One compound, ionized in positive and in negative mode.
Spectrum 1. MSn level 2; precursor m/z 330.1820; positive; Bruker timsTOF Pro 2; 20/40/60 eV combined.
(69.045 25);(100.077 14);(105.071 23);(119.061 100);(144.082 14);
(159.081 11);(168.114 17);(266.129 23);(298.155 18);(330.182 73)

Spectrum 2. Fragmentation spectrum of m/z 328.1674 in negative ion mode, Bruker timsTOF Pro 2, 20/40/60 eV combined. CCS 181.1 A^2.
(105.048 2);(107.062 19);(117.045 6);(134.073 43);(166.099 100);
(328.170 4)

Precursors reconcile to 329.1747 from 330.1820 as [M+H]+, 329.1747 from 328.1674 as [M-H]-.
So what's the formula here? C18H23N3O3. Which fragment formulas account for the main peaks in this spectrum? from the [M-H]- precursor, 166.099 C8H12N3O-; 134.073 C7H8N3-; 117.045 C7H5N2-; 107.062 C6H7N2-. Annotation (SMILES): COCc1cccc(CC(=O)N2CC(OC)CC2c2ncc[nH]2)c1.
